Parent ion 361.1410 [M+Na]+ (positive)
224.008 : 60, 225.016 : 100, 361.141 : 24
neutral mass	338.1518
candidate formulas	C21H22O4 (-0.1 ppm), C14H19F5N4 (-3.6 ppm), C14H24F6S (+4.4 ppm); 27 CHNOPSFCl formulas within 5 ppm
formula	C21H22O4
precursor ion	C21H22NaO4+
class	Prenol lipids
smiles	c12oc(=O)ccc1cc1ccoc1c2OCC=C(C)CCC=C(C)C
name	8-geranyloxypsoralen
reported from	Glehnia littoralis, Tetradium daniellii and 2 more
instrument	Orbitrap ID-X
collision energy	stepped or merged NCE 20/30/60
